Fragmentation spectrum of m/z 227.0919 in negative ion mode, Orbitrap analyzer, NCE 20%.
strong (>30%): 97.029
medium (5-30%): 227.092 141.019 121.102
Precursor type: [M-H]-
What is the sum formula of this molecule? C11H16O5
Precursor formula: C11H15O5-
Which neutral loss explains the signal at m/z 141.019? C5H10O
Class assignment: Organoheterocyclic compounds > Dihydrofurans > Furanones
Functional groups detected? carboxylic acid; lactone; alcohol
Propose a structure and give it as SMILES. CCCCC(O)C1OC(=O)C(C)=C1C(=O)O
So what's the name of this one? Aspertamarinoic acid
